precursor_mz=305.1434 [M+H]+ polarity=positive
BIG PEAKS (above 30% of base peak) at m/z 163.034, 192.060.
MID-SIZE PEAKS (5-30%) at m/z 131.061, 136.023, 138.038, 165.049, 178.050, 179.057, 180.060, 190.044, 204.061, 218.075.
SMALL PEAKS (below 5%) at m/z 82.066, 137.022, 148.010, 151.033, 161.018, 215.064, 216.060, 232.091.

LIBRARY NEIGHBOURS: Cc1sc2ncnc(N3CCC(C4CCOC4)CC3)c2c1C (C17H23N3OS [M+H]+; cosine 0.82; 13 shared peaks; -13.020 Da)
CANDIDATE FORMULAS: C7H22ClFN8S (+0.2 ppm), C15H20N4OS (+1.1 ppm), C14H25ClN2OS (-4.9 ppm), C14H24O5S (+5.5 ppm), C17H21ClN2O (+6.2 ppm); 32 CHNOPSFCl formulas within 10 ppm
FORMULA: C15H20N4OS
FRAGMENTS: 218.075 C11H12N3S+, 216.060 C11H10N3S+, 204.061 C10H10N3S+, 192.060 C9H10N3S+, 190.044 C9H8N3S+, 180.060 C8H10N3S+, 165.049 C8H9N2S+, 163.034 C8H7N2S+
RDBE: 8
SMILES: CNC(=O)C1CCN(c2ncnc3sc(C)c(C)c23)CC1
INSTRUMENT: Bruker timsTOF Pro 2
COLLISION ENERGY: 60 eV
CCS: 169.9
